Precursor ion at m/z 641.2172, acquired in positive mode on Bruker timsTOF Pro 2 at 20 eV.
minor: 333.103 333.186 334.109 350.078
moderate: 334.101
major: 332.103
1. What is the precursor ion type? [2M+Na]+
2. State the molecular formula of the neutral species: C16H20ClNO3
3. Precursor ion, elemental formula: C32H40Cl2N2NaO6+
